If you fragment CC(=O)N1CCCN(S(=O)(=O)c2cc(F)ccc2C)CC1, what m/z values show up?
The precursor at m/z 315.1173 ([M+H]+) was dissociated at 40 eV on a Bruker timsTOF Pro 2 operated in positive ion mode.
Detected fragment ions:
strong (over 30%): 99.092 [C5H11N2+], 273.107 [C12H18FN2O2S+]
medium (5 to 30%): 68.050 [C4H6N+], 69.057 [C4H7N+], 70.065 [C4H8N+], 82.065 [C5H8N+], 85.076 [C4H9N2+], 109.045 [C7H6F+], 173.007 [C7H6FO2S+], 216.050 [C9H11FNO2S+], 245.076 [C10H14FN2O2S+]
weak (up to 5%): 83.073 [C5H9N+], 98.084 [C5H10N2+], 202.034 [C8H9FNO2S+], 230.065 [C10H13FNO2S+]
CCS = 165.8
